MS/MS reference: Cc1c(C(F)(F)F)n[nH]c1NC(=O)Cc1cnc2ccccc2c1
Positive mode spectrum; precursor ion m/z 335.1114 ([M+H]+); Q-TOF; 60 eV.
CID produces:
Product m/z    norm. int.
=============================
170.0605       60
146.0528       8
142.0655       32
141.0572       3
140.0500       3
115.0547       100
